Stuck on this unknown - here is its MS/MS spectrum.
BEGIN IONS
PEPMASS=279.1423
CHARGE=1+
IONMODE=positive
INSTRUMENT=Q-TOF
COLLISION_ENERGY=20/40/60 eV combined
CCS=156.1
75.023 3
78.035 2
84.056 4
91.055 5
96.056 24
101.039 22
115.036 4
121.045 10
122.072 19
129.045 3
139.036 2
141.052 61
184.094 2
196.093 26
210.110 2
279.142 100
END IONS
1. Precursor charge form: [M+H]+
2. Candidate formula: C14H16F2N4
3. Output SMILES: Fc1ccc(CCNC2CCc3ncnn3C2)cc1F
